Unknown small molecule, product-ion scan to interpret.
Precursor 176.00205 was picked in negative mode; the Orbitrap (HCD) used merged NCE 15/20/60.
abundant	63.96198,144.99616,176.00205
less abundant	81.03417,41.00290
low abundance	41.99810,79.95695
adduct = [M-H]-
formula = C5H7NO4S
smiles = Cc1ccc(S(=O)(=O)NO)o1
name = Cimlanod
